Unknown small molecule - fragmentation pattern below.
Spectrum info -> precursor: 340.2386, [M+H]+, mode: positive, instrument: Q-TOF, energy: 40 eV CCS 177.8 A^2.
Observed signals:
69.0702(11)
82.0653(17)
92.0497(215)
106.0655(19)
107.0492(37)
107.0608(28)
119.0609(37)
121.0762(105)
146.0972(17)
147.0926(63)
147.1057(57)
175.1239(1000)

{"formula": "C21H29N3O", "groups": "phenol, secondary amine, tertiary amine, benzene ring, pyridine, piperidine", "smiles": "CC(CCc1ccc(O)cc1)NC1CCN(Cc2ccncc2)CC1"}
